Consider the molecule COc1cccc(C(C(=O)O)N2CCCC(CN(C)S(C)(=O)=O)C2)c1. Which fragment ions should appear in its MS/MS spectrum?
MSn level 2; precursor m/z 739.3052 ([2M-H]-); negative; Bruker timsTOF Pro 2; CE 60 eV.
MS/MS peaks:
moz 63.9638, ab 6, label O2S-
moz 78.9868, ab 83, label CH3O2S-
moz 92.9897, ab 5, label CH3NO2S-
moz 108.0129, ab 100, label C2H6NO2S-
moz 233.1658, ab 10, label C14H21N2O-
Ion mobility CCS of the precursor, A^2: 254.7
